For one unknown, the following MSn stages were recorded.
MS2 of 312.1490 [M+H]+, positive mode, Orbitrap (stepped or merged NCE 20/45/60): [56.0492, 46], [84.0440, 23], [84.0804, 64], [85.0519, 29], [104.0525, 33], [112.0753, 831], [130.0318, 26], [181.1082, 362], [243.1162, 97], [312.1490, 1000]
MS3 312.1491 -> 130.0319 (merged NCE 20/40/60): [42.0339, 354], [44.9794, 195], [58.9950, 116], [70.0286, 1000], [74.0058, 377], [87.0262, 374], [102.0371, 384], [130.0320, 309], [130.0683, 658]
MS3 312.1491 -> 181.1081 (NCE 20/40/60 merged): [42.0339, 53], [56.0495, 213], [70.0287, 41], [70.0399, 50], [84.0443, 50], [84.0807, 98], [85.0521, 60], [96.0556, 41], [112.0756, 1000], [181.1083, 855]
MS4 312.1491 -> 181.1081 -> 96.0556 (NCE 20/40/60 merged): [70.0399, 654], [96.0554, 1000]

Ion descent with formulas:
C13H22N5O2S+ -(C8H14N4O)-> C5H8NOS+
C13H22N5O2S+ -(C5H9NOS)-> C8H13N4O+ -(C4H7NO)-> C4H6N3+
What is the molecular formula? C13H21N5O2S
Best-matching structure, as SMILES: n1ccnn1CCN1CCOC(C(=O)N2CCSCC2)C1
Name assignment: 2-(thiomorpholine-4-carbonyl)-4-[2-(2H-1,2,3-triazol-2-yl)ethyl]morpholine
